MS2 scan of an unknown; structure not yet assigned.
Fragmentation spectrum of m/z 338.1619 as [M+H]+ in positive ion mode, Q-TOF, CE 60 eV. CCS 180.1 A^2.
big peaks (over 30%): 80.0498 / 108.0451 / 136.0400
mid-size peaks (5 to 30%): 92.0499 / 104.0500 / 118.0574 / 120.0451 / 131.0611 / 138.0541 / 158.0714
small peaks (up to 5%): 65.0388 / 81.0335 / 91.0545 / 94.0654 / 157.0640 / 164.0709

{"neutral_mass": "337.1539", "fragments": "158.0714 C9H8N3+; 138.0541 C7H8NO2+; 136.0400 C7H6NO2+; 131.0611 C8H7N2+; 120.0451 C7H6NO+; 108.0451 C6H6NO+; 92.0499 C6H6N+; 80.0498 C5H6N+", "formula": "C18H19N5O2", "smiles": "CCOc1nc(C)ccc1C(=O)NCc1cccnc1-n1cccn1", "name": "2-ethoxy-6-methyl-N-{[2-(1H-pyrazol-1-yl)pyridin-3-yl]methyl}pyridine-3-carboxamide"}
